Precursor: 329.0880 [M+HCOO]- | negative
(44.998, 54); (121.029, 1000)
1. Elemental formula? C13H16O7
2. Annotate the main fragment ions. 121.029 C7H5O2-, 44.998 CHO2-
3. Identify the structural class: Carbohydrates and carbohydrate conjugates
4. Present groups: aldehyde, alcohol, glycoside, benzene ring
5. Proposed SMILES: O=Cc1ccc(OC2OC(CO)C(O)C(O)C2O)cc1
6. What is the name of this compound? Helicide
7. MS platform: Orbitrap ID-X
8. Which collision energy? NCE 60
